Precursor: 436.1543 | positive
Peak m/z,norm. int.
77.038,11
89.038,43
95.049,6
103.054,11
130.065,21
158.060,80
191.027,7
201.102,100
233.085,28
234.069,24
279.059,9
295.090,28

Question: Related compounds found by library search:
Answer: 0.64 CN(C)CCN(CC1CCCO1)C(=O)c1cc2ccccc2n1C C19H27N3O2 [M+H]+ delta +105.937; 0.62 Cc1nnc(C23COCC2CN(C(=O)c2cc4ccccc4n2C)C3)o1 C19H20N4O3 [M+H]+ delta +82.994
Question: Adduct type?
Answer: [M+H]+
Question: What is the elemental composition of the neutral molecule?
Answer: C21H21N7O2S
Question: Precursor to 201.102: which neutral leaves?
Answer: C9H9N5OS
Question: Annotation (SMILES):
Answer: Cn1c(C(=O)NCCNC(=O)c2c(-n3cnnn3)sc3c2CCC3)cc2ccccc21
Question: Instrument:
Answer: Orbitrap ID-X, MSn scans merged into one pseudo-MS2
Question: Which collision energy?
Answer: NCE 15/20/40/60 merged
